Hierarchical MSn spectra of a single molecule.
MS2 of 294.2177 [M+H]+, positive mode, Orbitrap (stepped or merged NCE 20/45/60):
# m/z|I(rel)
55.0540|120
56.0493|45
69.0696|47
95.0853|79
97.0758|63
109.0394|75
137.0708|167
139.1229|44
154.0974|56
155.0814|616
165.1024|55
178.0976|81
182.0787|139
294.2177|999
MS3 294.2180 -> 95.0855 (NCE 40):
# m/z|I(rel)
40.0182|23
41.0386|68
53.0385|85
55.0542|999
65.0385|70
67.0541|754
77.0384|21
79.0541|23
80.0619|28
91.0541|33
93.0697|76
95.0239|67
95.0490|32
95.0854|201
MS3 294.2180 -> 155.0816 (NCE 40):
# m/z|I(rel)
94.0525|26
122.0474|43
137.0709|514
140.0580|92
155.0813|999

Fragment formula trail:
C16H28N3O2+ -(C9H17N3O2)-> C7H11+
1. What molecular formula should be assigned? C16H27N3O2
2. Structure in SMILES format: CCn1nc(C(C)C)cc1C(=O)NC1CCOC(C)(C)C1
